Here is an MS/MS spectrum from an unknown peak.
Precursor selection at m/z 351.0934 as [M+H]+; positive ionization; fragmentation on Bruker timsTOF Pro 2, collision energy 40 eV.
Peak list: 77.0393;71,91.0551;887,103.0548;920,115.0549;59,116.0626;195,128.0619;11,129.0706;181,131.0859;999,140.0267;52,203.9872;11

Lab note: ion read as [M+H]+, so M = 351.0934 - 1.0073 = 350.0861 Da.
Taking C17H19ClN2O2S from the 117 candidates at 10 ppm (+1.6 ppm error, RDBE 9).
MS2 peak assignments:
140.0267 C7H7ClN+, loss of C10H13NO2S
131.0859 C10H11+, loss of C7H9ClN2O2S
129.0706 C10H9+, loss of C7H11ClN2O2S
116.0626 C9H8+, loss of C8H12ClN2O2S
115.0549 C9H7+, loss of C8H13ClN2O2S
103.0548 C8H7+, loss of C9H13ClN2O2S
91.0551 C7H7+, loss of C10H13ClN2O2S; benzyl/tropylium
77.0393 C6H5+, loss of C11H15ClN2O2S; phenyl
Here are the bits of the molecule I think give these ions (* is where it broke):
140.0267 *NCc1ccc(*)c(Cl)c1
131.0859 *CC1(c2ccccc2)CC1
129.0706 *CC1(c2ccccc2)CC1
116.0626 *C1(c2ccccc2)CC1
Structure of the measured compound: 2-chloro-4-({[(1-phenylcyclopropyl)methyl]amino}methyl)benzene-1-sulfonamide, C17H19ClN2O2S, NS(=O)(=O)c1ccc(CNCC2(c3ccccc3)CC2)cc1Cl.
